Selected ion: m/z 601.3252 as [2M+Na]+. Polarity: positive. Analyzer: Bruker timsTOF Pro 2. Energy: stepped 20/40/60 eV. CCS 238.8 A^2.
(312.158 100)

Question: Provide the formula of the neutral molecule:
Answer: C17H23NO3
